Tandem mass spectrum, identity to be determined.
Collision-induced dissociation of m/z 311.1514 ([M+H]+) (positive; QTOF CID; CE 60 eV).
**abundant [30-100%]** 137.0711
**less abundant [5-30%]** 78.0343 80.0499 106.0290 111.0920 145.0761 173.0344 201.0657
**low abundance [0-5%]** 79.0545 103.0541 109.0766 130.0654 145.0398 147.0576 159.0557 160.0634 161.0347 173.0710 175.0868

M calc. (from [M+H]+): 311.1514 - 1.0073 = 310.1441 Da
Elemental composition C17H18N4O2 (+3.7 ppm, RDBE 11), picked from 31 formulas within 10 ppm.
What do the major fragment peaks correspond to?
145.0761 C9H9N2+, loss of C8H10N2O2
137.0711 C7H9N2O+, loss of C10H10N2O
106.0290 C6H4NO+, loss of C11H15N3O
80.0499 C5H6N+, loss of C12H13N3O2
78.0343 C5H4N+, loss of C12H15N3O2
Cleaved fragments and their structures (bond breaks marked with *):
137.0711 *C(=O)c1c(C)nn(C)c1C
Annotation: Cc1nn(C)c(C)c1C(=O)Nc1ccc2nc(C3CC3)oc2c1, C17H18N4O2
